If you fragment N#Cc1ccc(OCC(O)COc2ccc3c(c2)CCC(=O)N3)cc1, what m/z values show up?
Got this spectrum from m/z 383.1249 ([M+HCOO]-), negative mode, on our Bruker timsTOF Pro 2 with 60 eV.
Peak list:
No.	Peak m/z	norm. int.	annotation
1	161.0484	999	C9H7NO2-
2	160.0406	173	C9H6NO2-
3	133.0533	266	C8H7NO-
4	133.0162	48
5	132.0455	156	C8H6NO-
6	118.0297	172	C7H4NO-
Ion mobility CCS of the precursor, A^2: 193.2
